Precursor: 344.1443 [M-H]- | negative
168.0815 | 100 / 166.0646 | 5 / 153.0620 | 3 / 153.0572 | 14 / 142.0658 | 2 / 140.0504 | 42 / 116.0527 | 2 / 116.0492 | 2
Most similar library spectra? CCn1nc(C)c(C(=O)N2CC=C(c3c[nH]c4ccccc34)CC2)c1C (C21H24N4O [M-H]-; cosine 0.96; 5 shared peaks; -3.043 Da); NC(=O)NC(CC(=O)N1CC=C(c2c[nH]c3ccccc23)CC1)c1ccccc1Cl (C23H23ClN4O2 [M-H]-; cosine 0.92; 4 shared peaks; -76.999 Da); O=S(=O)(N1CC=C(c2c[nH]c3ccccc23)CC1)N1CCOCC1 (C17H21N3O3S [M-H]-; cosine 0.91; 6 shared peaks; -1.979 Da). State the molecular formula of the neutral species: C18H23N3O2S. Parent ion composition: C18H22N3O2S-. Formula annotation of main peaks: 140.0504 C10H6N-. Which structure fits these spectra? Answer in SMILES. c1ccc2[nH]cc(C3=CCN(S(=O)(=O)N4CCCCC4)CC3)c2c1. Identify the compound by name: 3-[1-(piperidine-1-sulfonyl)-1,2,3,6-tetrahydropyridin-4-yl]-1H-indole. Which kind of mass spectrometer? Bruker timsTOF Pro 2. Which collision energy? 60 eV. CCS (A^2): 181.3.
